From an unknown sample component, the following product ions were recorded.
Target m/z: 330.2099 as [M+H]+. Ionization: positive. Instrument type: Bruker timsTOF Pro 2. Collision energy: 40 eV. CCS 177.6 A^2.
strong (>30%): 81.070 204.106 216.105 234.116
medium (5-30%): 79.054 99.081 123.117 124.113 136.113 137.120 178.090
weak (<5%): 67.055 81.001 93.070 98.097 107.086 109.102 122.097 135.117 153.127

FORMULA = C17H31NO3S
SMILES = CS(=O)(=O)C1CCCCC1NC1CCOC2(CCCCC2)C1
